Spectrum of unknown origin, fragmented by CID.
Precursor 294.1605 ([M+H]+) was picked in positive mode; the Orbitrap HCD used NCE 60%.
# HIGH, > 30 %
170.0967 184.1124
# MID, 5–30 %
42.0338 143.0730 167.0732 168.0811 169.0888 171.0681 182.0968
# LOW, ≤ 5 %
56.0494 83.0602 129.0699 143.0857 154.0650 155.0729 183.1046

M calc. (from [M+H]+): 294.1605 - 1.0073 = 293.1532 Da
We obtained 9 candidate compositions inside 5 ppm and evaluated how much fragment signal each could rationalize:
C18H19N3O +1.4 ppm, 100%
C15H20FN3O2 -2.5 ppm, 86%
C8H17F2N9O +2.8 ppm, 96%
C16H24NO2P -4.2 ppm, 85%
C8H20FN9S -4.8 ppm, 93%
Fragment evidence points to C18H19N3O; deviation +1.4 ppm, 11 rings plus double bonds.
Assign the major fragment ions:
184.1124 C13H14N+, loss of C5H6N2O
182.0968 C13H12N+, loss of C5H8N2O
171.0681 C11H9NO+, loss of C7H11N2
170.0967 C12H12N+, loss of C6H8N2O
169.0888 C12H11N+, loss of C6H9N2O
168.0811 C12H10N+, loss of C6H10N2O
167.0732 C12H9N+, loss of C6H11N2O
Fragments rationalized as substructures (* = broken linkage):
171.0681 *Cc1c(C(*)=O)c2ccccc2n1C
Spectrum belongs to ondansetron (C18H19N3O); structure given as Cc1nccn1CC1CCc2c(c3ccccc3n2C)C1=O.
